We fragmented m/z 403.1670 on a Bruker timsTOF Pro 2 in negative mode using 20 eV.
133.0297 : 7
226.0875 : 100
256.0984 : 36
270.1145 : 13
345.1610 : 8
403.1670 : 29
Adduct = [M-H]-
Neutral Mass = 404.1736
Formula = C24H24N2O4
Fragments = 345.1610 C22H21N2O2-, 270.1145 C16H16NO3-, 256.0984 C15H14NO3-, 226.0875 C14H12NO2-, 133.0297 C8H5O2-
Smiles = c1cccc(C(=O)NCc2ccccc2)c1OCC(=O)Nc1cc(C)ccc1OC
